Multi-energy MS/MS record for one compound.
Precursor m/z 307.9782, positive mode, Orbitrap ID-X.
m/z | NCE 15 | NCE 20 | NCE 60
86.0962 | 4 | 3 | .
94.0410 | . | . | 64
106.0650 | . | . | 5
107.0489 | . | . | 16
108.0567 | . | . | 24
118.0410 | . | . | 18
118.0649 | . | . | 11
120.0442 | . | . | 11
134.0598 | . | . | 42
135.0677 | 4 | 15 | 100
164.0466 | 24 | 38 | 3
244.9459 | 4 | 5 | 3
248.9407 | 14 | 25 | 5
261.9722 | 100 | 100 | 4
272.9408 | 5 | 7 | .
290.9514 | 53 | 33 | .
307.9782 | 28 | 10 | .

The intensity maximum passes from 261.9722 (C8H9INO+) at low energy to 135.0677 (C8H9NO+) at high energy.
Adduct	[M+H]+
Fragments	290.9514 C9H8IO3+, 261.9722 C8H9INO+, 164.0466 C9H8O3+, 135.0677 C8H9NO+, 134.0598 C8H8NO+, 118.0649 C8H8N+, 118.0410 C8H6O+, 108.0567 C7H8O+
Formula	C9H10INO3
Np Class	Amino acids and Peptides; Small peptides; Aminoacids
Name	3-Iodo-L-tyrosine
Smiles	NC(Cc1ccc(O)c(I)c1)C(=O)O
